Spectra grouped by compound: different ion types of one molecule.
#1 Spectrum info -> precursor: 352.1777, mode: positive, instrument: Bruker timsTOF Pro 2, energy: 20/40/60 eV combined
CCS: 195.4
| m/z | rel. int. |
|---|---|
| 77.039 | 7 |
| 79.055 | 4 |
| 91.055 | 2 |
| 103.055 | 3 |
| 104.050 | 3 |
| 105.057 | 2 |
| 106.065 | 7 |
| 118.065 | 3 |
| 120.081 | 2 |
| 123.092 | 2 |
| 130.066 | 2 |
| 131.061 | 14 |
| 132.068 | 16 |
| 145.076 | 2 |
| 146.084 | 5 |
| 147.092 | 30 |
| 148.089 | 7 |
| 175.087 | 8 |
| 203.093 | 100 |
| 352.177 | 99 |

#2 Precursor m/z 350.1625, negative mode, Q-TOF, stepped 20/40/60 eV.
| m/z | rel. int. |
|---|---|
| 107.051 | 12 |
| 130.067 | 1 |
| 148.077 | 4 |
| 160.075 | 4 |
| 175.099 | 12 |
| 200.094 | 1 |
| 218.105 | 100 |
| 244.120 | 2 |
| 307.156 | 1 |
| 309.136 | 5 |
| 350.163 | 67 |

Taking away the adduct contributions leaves 351.1704 from 352.1777 as [M+H]+; 351.1698 from 350.1625 as [M-H]-.
Proposed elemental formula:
C19H21N5O2
Which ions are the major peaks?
from the [M-H]- precursor, 218.105 C10H12N5O-; 175.099 C9H11N4-; 160.075 C10H10NO-; 148.077 C9H10NO-; 107.051 C7H7O-
Proposed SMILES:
Cc1nn(C)c(C)c1-c1cc(C(=O)NC2COc3ccccc3C2)[nH]n1
Any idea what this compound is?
N-(3,4-dihydro-2H-1-benzopyran-3-yl)-1',3',5'-trimethyl-1H,1'H-[3,4'-bipyrazole]-5-carboxamide
